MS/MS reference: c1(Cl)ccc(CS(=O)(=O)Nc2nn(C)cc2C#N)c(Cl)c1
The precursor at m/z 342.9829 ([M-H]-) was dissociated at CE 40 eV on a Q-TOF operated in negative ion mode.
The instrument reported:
peak 77.0146 I=6 = C4HN2- / peak 90.0096 I=5 = C4N3- / peak 92.0256 I=26 = C4H2N3- / peak 106.0284 I=2 / peak 119.0367 I=100 = C5H3N4- / peak 120.0445 I=66 / peak 184.0064 I=6
CCS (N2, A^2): 173.9
